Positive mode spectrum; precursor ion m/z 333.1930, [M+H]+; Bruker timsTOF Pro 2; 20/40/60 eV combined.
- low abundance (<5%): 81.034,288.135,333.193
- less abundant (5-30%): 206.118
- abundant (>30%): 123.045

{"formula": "C17H24N4O3", "smiles": "Cc1cc(C(=O)N2CCCCC2c2nnc(CN(C)C)o2)c(C)o1"}
